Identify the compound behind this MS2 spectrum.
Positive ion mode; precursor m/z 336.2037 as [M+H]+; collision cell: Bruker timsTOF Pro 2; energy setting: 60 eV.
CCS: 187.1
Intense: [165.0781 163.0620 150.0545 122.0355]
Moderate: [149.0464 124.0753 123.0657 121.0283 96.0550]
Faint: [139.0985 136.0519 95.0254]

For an [M+H]+ ion, the uncharged species has mass 336.2037 - 1.0073 = 335.1964 Da.
18 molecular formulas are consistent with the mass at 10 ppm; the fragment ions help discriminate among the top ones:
C16H25N5O3 +2.0 ppm, 100%
C14H30N3O4P -2.9 ppm, 55%
C11H26ClN9O +4.6 ppm, 60%
C16H25N5O3 accounts for the largest share of fragment intensity and is selected (+2.0 ppm, RDBE 7).
Fragment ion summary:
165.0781 C7H9N4O+, loss of C9H17NO2
163.0620 C7H7N4O+, loss of C9H19NO2
149.0464 C6H5N4O+, loss of C10H21NO2
124.0753 C7H10NO+, loss of C9H16N4O2
122.0355 C5H4N3O+, loss of C11H22N2O2
Fragment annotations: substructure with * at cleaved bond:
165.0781 *C(=O)Nc1cnc(N(C)C)nc1
163.0620 *C(=O)Nc1cnc(N(C)C)nc1
122.0355 *C(=O)Nc1cnc(*)nc1
Result: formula C16H25N5O3, SMILES O=C(Nc1cnc(N(C)C)nc1)NC(C)C1CC(C(=O)O)C1(C)C
Stereochemistry: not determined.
